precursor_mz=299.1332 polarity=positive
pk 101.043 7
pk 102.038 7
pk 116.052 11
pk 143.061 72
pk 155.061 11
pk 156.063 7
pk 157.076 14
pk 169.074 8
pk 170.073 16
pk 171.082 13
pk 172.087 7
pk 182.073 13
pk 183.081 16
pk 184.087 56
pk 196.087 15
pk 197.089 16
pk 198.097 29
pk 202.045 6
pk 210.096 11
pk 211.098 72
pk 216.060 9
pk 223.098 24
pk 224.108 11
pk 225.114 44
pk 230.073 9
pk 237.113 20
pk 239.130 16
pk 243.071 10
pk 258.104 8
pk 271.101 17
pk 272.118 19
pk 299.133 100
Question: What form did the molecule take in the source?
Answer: [M+H]+
Question: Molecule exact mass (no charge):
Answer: 298.1252
Question: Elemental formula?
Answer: C16H18N4S
Question: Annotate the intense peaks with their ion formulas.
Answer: 237.113 C14H13N4+; 225.114 C13H13N4+; 223.098 C13H11N4+; 211.098 C12H11N4+; 184.087 C11H10N3+
Question: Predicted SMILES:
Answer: Cc1cc2nc(N3CCCSCC3)c3ccccc3n2n1
Question: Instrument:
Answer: Bruker timsTOF Pro 2
Question: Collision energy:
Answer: 40 eV
Question: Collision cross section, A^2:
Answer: 169.2
